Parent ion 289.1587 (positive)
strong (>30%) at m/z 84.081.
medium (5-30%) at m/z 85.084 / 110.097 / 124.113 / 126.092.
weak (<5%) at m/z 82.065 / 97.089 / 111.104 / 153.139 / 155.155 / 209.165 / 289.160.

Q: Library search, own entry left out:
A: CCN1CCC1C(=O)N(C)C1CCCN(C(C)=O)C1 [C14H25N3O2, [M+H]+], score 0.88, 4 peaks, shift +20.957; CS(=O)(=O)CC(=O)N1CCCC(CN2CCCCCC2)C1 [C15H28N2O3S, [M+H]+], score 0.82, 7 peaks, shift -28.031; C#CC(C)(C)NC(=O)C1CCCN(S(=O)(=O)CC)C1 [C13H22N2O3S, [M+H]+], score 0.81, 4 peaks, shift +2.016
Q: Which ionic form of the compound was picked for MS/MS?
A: [M+H]+
Q: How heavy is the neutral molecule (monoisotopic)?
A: 288.1508
Q: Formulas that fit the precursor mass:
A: C11H18F2N6O (+1.4 ppm), C13H24N2O3S (+2.3 ppm), C9H23F2N4O2P (-4.3 ppm), C13H24F4S (-7.2 ppm), C15H22F2O3 (-7.9 ppm); 17 CHNOPSFCl formulas within 10 ppm
Q: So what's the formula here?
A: C13H24N2O3S
Q: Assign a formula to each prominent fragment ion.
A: 126.092 C7H12NO+, 124.113 C8H14N+, 110.097 C7H12N+, 97.089 C6H11N+, 84.081 C5H10N+
Q: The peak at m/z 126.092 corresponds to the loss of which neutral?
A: C6H13NO2S
Q: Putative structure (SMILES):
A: CC(C(=O)N1CCCC1C1CCCN1C)S(C)(=O)=O
Q: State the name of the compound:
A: 2-methanesulfonyl-1-{1'-methyl-[2,2'-bipyrrolidin]-1-yl}propan-1-one
Q: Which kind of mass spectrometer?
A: Bruker timsTOF Pro 2
Q: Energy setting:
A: 40 eV
Q: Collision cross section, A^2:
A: 159.7
